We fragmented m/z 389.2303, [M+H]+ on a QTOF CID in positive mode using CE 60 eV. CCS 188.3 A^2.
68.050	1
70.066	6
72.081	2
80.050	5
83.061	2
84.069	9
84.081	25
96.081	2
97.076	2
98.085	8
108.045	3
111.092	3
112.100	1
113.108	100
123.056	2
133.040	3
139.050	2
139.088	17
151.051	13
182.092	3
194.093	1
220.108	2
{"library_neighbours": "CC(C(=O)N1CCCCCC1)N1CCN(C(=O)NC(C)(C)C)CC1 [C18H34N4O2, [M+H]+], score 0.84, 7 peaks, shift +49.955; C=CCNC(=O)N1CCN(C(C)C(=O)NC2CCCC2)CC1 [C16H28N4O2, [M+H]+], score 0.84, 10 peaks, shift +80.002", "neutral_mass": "388.2223", "candidate_formulas": "C18H32F4O4 (-1.7 ppm), C19H28N6O3 (+1.9 ppm), C19H31ClF2N4 (+6.4 ppm), C14H26F2N10O (-7.4 ppm), C19H33FN2O3S (+8.8 ppm); 61 CHNOPSFCl formulas within 10 ppm", "formula": "C19H28N6O3", "precursor_ion": "C19H29N6O3+", "name": "4-[1-(3-methyl-1,2,4-oxadiazol-5-yl)ethyl]-N-{[2-(propan-2-yloxy)pyridin-4-yl]methyl}piperazine-1-carboxamide", "smiles": "Cc1noc(C(C)N2CCN(C(=O)NCc3ccnc(OC(C)C)c3)CC2)n1"}
